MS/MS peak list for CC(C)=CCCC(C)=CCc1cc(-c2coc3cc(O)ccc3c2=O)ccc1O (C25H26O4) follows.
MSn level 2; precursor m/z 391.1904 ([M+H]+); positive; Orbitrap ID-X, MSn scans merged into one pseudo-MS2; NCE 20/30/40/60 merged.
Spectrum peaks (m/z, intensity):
69.0696 15 C5H9+
77.0385 12 C6H5+
81.0334 7
81.0696 9 C6H9+
95.0491 13 C6H7O+
103.0541 24 C8H7+
131.0491 9
137.0232 14
153.0698 6 C12H9+
155.0854 7 C12H11+
165.0698 24
183.0804 26
211.0754 9 C14H11O2+
239.0702 42 C15H11O3+
255.0650 7 C15H11O4+
267.0653 100 C16H11O4+
